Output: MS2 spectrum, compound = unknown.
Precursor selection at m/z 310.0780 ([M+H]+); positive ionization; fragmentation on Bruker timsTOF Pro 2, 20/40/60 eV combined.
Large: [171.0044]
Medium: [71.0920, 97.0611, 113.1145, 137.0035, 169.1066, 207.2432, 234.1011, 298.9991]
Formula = C14H16ClN3OS
Groups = amide; thiophene; pyrazole; aryl chloride
Smiles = c1(Cl)cc2c(s1)CCCC2NC(=O)c1n[nH]c(C)c1C
